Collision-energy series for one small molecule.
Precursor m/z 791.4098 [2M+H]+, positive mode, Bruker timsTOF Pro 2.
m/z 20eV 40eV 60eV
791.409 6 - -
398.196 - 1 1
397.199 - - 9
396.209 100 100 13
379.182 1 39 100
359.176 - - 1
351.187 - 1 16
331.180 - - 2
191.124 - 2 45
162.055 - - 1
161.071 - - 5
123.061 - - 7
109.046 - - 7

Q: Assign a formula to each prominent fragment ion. 379.182 C23H24FN2O2+; 351.187 C22H24FN2O+; 191.124 C13H16F+. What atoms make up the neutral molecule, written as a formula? C23H26FN3O2. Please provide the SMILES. C(c1cccc(F)c1)C1(C(=O)Nc2ccc3c(c2)N(C(N)=O)CC3)CCCCC1.
